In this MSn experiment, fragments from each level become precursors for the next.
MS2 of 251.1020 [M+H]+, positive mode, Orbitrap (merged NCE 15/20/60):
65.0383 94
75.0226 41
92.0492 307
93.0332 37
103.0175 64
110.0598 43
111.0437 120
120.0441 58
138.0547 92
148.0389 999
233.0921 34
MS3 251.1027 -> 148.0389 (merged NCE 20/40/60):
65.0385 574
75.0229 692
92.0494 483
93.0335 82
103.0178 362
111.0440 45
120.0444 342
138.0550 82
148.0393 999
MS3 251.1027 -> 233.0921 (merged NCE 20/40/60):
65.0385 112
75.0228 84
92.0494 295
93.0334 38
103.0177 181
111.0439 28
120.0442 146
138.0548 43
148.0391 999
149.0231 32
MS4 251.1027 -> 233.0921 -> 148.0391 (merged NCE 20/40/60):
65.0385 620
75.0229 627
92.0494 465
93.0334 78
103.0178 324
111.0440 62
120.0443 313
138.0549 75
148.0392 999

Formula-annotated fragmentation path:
C12H15N2O4+ -(C4H9NO2)-> C8H6NO2+
C12H15N2O4+ -(H2O)-> C12H13N2O3+ -(C4H7NO)-> C8H6NO2+
Question: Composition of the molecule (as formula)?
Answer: C12H14N2O4
Question: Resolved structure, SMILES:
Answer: NC(=O)c1cccc(C(=O)NCCCC(=O)O)c1
